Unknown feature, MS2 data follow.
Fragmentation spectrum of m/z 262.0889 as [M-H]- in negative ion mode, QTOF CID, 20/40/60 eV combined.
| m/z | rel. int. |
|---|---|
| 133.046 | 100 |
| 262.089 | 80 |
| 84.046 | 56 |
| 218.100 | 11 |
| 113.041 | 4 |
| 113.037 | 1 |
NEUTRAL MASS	263.0958
PRECURSOR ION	C14H13FNO3-
FRAGMENTS	218.100 C13H13FNO-; 133.046 C9H6F-; 84.046 C4H6NO-
NEUTRAL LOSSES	CO2 (carbon dioxide) to 218.100
FORMULA	C14H14FNO3
RDBE	8
GROUPS	carboxylic acid; amide; benzene ring; aryl fluoride
SMILES	O=C(O)C1CC1C(=O)NC1CCc2cc(F)ccc21
NAME	2-[(5-fluoro-2,3-dihydro-1H-inden-1-yl)carbamoyl]cyclopropane-1-carboxylic acid
